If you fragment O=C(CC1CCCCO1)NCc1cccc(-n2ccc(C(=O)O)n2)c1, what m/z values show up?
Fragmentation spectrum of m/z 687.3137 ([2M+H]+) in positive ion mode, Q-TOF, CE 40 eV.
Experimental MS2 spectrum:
Mid-size peaks: m/z 201.065 [C11H9N2O2+]	226.060 [C12H8N3O2+]
Big peaks: m/z 218.093 [C11H12N3O2+]	344.160 [C18H22N3O4+]
CCS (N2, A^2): 247.5
